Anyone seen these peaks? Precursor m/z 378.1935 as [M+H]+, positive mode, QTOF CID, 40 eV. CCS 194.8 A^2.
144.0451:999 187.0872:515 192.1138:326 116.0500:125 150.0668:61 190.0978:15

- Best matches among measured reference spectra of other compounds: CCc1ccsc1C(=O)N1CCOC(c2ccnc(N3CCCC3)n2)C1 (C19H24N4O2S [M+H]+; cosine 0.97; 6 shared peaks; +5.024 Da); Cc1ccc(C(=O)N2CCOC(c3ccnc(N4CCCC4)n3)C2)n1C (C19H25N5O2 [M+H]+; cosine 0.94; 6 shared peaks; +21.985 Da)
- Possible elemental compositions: C17H32Cl2F3N (-0.4 ppm), C19H28N3O3P (-1.6 ppm), C21H23N5O2 (+2.8 ppm), C21H31NOS2 (+4.0 ppm); 60 CHNOPSFCl formulas within 10 ppm
- Give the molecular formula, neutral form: C21H23N5O2
- Fragmentation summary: 192.1138 C10H14N3O+; 187.0872 C11H11N2O+; 144.0451 C9H6NO+
- Groups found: amide; benzene ring; indole; morpholine; pyrrolidine; pyrimidine
- Give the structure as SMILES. O=C(c1ccc2[nH]ccc2c1)N1CCOC(c2ccnc(N3CCCC3)n2)C1
- Identify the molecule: 5-{2-[2-(pyrrolidin-1-yl)pyrimidin-4-yl]morpholine-4-carbonyl}-1H-indole
